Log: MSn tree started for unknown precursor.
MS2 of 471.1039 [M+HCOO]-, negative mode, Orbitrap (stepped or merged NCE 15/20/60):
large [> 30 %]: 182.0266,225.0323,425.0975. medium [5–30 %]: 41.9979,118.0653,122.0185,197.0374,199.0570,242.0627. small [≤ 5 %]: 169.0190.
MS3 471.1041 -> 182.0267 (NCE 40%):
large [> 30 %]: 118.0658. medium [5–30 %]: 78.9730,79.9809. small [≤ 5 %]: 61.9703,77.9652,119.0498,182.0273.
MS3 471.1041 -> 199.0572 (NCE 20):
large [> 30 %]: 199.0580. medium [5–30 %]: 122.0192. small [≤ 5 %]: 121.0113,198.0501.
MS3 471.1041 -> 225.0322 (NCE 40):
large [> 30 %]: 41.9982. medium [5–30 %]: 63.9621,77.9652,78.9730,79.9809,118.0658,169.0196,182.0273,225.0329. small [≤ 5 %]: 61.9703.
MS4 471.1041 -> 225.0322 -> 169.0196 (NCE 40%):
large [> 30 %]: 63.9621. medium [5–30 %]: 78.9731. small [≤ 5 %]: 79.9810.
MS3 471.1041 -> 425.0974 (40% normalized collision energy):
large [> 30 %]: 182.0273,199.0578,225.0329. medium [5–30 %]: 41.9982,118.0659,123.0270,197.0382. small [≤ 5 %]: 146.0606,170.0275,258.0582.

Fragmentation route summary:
C23H23N2O5S2- -(CH2O2)-> C22H21N2O3S2-
{"formula": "C22H22N2O3S2", "class": "Benzenesulfonamides", "smiles": "NS(=O)(=O)c1ccc(CCNC(=O)C(Sc2ccccc2)c2ccccc2)cc1"}
